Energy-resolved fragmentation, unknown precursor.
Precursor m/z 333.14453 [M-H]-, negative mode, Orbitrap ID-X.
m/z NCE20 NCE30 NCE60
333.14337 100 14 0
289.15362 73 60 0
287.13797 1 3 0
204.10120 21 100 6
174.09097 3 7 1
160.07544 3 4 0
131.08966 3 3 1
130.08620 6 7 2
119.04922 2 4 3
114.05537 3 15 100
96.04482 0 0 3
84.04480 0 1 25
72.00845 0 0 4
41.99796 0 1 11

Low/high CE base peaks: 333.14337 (C17H21N2O5-) / 114.05537 (C5H8NO2-).
Q: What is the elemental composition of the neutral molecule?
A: C17H22N2O5
Q: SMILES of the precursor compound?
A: CCC(NC(=O)c1ccc(CNC(=O)C2CCCO2)cc1)C(=O)O
